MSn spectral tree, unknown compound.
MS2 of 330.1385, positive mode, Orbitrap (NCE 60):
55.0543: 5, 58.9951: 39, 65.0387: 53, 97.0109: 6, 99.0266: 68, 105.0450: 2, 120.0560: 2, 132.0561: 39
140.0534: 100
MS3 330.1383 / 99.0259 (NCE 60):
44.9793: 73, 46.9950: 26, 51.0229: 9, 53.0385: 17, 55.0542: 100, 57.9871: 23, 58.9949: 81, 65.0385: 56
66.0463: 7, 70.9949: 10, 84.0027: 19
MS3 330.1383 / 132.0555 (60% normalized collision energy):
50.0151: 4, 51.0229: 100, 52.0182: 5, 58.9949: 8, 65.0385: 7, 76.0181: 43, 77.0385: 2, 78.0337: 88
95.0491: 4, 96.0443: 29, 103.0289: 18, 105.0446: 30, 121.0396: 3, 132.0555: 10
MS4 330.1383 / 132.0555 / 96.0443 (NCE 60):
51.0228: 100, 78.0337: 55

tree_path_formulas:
C16H20N5OS+, minus C9H14N2OS gives C7H6N3+
{"adduct": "[M+H]+", "formula": "C16H19N5OS", "smiles": "C(C)(c1sc(C)nc1C)N(C)C(=O)Cn1ncc2cccnc21"}
